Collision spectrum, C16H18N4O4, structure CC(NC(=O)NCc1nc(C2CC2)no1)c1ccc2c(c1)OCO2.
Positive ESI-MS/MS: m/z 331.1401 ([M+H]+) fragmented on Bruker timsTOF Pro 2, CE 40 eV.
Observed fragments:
(91.0553, 24)[C7H7+] (111.0558, 4)[C5H7N2O+] (119.0498, 34)[C8H7O+] (140.0820, 3)[C6H10N3O+] (149.0602, 100)[C9H9O2+]
